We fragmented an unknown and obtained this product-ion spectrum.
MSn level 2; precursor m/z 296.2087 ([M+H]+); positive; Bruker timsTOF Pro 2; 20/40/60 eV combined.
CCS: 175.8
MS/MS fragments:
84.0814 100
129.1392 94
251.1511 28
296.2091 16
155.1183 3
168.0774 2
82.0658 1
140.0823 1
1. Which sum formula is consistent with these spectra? C14H25N5O2
2. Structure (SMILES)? COCCn1cc(NC(=O)N2CCCC2CN(C)C)cn1
3. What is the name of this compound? 2-[(dimethylamino)methyl]-N-[1-(2-methoxyethyl)-1H-pyrazol-4-yl]pyrrolidine-1-carboxamide
